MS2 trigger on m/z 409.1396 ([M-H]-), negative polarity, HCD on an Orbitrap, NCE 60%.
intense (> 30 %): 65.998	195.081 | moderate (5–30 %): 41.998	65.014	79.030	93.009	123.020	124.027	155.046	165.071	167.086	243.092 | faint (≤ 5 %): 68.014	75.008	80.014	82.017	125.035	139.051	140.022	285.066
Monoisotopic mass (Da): 410.1478
Candidate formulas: C16H31N2O4PS2 (+1.4 ppm), C22H22N2O6 (-2.2 ppm), C14H23FN4O9 (+4.8 ppm); 85 CHNOPSFCl formulas within 5 ppm
Which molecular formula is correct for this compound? C22H22N2O6
Product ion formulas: 195.081 C14H11O-; 167.086 C13H11-; 155.046 C6H7N2O3-; 124.027 C5H4N2O2-; 79.030 C4H3N2-
Class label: Benzene and substituted derivatives / Diphenylmethanes
Predicted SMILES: O(c1nc(OC)cc(OC)n1)C(C(=O)O)C(OC)(c1ccccc1)c1ccccc1
Library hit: Darusentan
